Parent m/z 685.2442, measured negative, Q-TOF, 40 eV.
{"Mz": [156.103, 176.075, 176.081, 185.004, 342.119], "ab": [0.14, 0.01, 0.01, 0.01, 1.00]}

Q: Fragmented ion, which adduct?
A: [2M-H]-
Q: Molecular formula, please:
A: C16H22FNO4S
Q: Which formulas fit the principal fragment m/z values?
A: 342.119 C16H21FNO4S-, 156.103 C8H14NO2-
Q: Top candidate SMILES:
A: Cc1cc(F)ccc1CS(=O)(=O)NC1CCCCC1CC(=O)O
Q: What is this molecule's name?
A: rac-2-[(1R,2R)-2-[(4-fluoro-2-methylphenyl)methanesulfonamido]cyclohexyl]acetic acid
